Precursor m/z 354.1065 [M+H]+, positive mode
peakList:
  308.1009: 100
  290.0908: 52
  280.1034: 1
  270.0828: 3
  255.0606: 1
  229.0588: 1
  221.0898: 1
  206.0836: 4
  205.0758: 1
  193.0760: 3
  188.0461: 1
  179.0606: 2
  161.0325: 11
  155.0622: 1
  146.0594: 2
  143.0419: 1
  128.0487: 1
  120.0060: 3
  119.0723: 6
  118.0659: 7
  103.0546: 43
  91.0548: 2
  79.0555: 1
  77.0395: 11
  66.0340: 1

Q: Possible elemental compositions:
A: C10H22ClF2N3O4S (+1.3 ppm), C16H14F3N3O3 (+1.4 ppm), C13H24ClN3O2S2 (-1.8 ppm), C24H13F2N (-6.7 ppm), C9H19F3N3O6P (+8.1 ppm); 97 CHNOPSFCl formulas within 10 ppm
Q: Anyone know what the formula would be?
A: C16H14F3N3O3
Q: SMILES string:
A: C(=O)(NC(Cc1ccccc1)C(=O)O)c1cc(C)nc(C(F)(F)F)n1
Q: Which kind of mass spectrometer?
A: Bruker timsTOF Pro 2
Q: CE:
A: 20/40/60 eV combined
Q: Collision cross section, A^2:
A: 174.3
